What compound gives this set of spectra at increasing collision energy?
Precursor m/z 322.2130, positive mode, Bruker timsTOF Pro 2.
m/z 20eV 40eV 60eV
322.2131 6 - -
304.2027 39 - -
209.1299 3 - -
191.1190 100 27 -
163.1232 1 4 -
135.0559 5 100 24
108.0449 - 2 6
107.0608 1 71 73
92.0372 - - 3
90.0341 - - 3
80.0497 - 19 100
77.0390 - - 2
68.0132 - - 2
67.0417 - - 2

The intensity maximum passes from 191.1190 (C11H15N2O+) at low energy to 80.0497 (C5H6N+) at high energy.
Question: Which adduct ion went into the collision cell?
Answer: [M+H]+
Question: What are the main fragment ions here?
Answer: 304.2027 C17H26N3O2+; 191.1190 C11H15N2O+; 135.0559 C7H7N2O+; 107.0608 C6H7N2+; 80.0497 C5H6N+
Question: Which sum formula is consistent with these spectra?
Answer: C17H27N3O3
Question: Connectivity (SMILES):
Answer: CCC(C)n1ncc(C(=O)NCC2(O)CCOCC2)c1C1CC1
